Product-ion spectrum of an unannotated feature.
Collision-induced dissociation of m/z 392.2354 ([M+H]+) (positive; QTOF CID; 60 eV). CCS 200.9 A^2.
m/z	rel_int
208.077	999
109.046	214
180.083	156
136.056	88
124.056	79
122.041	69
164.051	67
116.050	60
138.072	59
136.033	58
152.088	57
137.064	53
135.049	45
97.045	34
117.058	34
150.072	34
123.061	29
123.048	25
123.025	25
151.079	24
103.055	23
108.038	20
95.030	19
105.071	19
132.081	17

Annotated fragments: 208.077 C11H11FNO2+; 180.083 C10H11FNO+; 109.046 C7H6F+
Suggest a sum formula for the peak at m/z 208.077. C11H11FNO2+
Precursor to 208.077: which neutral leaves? C10H20N2O
Diagnostic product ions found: 109.046 = fluorobenzyl
Predicted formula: C21H30FN3O3
DBE: 8
What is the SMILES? CC(C)N(C)C(=O)C1CCN(C(=O)c2ccc(N3CCOCC3)c(F)c2)CC1
